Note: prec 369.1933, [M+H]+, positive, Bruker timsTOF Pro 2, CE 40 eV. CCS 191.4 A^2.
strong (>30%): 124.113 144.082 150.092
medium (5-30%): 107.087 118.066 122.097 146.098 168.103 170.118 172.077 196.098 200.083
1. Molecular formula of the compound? C20H24N4O3
2. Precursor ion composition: C20H25N4O3+
3. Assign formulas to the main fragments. 172.077 C11H10NO+; 168.103 C9H14NO2+; 150.092 C9H12NO+; 144.082 C10H10N+; 124.113 C8H14N+
4. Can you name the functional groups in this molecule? carboxylic acid, amide, benzene ring, pyrrolidine
5. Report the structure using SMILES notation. Cc1c(CC(=O)N2C(C(=O)O)CC3CCCCC32)nnn1-c1ccccc1
6. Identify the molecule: 1-[2-(5-methyl-1-phenyl-1H-1,2,3-triazol-4-yl)acetyl]-octahydro-1H-indole-2-carboxylic acid
